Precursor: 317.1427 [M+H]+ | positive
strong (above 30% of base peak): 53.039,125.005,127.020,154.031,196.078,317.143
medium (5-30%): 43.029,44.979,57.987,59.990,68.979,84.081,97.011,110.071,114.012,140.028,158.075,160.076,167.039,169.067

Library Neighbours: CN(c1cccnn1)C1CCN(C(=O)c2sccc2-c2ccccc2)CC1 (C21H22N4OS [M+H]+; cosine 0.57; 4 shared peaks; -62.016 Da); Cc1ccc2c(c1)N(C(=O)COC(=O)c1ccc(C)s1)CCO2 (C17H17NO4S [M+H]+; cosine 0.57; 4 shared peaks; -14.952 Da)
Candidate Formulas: C16H20N4OS (-1.1 ppm), C11H23F2N2O4P (-2.9 ppm), C11H20F4N4S (+3.0 ppm), C18H21ClN2O (+3.7 ppm), C17H21N2O2P (+4.3 ppm); 21 CHNOPSFCl formulas within 5 ppm
Formula: C16H20N4OS
Precursor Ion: C16H21N4OS+
Fragments: 196.078 C8H12N4S+; 167.039 C6H7N4S+; 154.031 C5H6N4S+
Smiles: CCCCc1nnc2sc(COc3ccc(C)c(C)c3)nn12
Instrument: Orbitrap ID-X, MSn scans merged into one pseudo-MS2
Collision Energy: merged NCE 20/30/40/45/60
